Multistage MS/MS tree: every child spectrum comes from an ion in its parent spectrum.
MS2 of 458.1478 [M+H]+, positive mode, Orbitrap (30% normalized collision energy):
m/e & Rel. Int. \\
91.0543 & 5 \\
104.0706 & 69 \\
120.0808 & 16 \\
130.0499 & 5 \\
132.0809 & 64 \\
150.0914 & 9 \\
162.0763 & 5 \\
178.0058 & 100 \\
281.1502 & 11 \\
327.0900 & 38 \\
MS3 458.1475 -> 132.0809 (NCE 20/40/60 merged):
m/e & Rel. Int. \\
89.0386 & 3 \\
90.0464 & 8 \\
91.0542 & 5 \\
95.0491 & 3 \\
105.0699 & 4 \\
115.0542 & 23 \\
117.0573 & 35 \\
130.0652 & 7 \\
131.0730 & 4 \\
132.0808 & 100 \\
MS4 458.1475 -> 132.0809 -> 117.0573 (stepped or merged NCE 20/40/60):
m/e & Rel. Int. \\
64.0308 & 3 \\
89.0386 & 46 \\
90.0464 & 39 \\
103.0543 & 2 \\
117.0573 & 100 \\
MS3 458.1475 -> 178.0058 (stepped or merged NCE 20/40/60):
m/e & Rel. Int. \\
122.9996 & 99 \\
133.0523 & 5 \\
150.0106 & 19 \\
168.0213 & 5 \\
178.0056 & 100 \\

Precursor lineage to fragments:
C23H25ClN3O5+ -(C14H15ClN2O5)-> C9H10N+ -(CH3)-> C8H7N+
C23H25ClN3O5+ -(C14H20N2O4)-> C9H5ClNO+
Question: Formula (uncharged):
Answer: C23H24ClN3O5
Question: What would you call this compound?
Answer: Ingliforib
Question: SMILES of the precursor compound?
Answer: O=C(NC(Cc1ccccc1)C(O)C(=O)N1CC(O)C(O)C1)c1cc2cc(Cl)ccc2[nH]1
